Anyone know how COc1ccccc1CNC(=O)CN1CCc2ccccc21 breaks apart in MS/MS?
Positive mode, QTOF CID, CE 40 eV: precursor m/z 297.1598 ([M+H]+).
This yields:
91.0544 300 C7H7+
93.0701 35 C7H9+
105.0702 25 C8H9+
115.0543 33 C9H7+
117.0577 100 C8H7N+
121.0651 123 C8H9O+
130.0656 31 C9H8N+
132.0814 999 C9H10N+
